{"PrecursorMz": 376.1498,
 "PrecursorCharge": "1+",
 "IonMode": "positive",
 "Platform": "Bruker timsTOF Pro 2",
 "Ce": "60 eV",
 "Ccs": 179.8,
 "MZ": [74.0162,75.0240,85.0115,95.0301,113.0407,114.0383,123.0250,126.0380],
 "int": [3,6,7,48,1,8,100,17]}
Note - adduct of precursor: [M+H]+. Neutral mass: 375.1417. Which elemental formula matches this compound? C19H22FN3O2S. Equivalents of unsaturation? 10. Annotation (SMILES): Cc1nc(CCNC(=O)C2CCN(C(=O)c3ccc(F)cc3)CC2)cs1.
